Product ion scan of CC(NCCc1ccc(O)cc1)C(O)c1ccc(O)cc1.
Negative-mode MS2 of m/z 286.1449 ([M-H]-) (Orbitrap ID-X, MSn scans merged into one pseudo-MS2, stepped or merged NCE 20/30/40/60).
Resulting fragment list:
+++, over 30% | 268.133 [C17H18NO2-] / 286.144 [C17H20NO3-]
++, 5 to 30% | 106.042 [C7H6O-] / 148.076 [C9H10NO-] / 146.061 [C9H8NO-] / 147.068 [C9H9NO-] / 118.030 / 133.065 [C9H9O-] / 160.076 [C10H10NO-]
+, up to 5% | 131.037 [C8H5NO-] / 119.050 [C8H7O-] / 133.053 [C8H7NO-]
